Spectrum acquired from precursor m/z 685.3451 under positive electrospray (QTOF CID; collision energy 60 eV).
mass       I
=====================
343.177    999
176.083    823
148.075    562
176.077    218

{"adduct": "[2M+H]+", "formula": "C18H22N4O3", "fragments": "343.177 C18H23N4O3+, 176.083 C9H10N3O+, 148.075 C9H10NO+", "smiles": "COc1ccc(N(C)C(=O)c2ccc(N3CCCC3)nn2)cc1OC"}
